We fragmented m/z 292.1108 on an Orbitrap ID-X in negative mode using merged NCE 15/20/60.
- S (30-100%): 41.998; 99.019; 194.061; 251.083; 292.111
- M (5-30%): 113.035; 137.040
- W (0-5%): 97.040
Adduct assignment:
[M-H]-
Q: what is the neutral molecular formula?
C14H16FN3O3
MS2 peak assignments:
113.035 C4H5N2O2-; 97.040 C4H5N2O-; 41.998 CNO-
Which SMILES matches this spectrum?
Cc1nocc1NC(=O)NCC(C)(O)c1ccc(F)cc1
